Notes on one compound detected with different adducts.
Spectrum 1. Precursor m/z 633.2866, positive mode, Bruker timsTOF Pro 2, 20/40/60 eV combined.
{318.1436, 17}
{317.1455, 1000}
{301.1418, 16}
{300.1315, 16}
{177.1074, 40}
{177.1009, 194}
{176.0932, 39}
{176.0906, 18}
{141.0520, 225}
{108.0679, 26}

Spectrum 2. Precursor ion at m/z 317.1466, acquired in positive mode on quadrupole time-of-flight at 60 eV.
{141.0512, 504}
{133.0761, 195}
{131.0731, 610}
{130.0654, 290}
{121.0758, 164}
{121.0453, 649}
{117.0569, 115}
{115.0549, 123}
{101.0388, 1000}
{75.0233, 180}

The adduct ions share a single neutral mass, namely 316.1397 from 633.2866 as [2M+H]+; 316.1393 from 317.1466 as [M+H]+.
formula: C18H18F2N2O
fragments: from the [M+H]+ precursor, 141.0512 C8H7F2+, 131.0731 C9H9N+, 130.0654 C9H8N+, 121.0453 C8H6F+, 101.0388 C8H5+
smiles: CC(Nc1ccc2c(c1)CCCC(=O)N2)c1ccc(F)cc1F
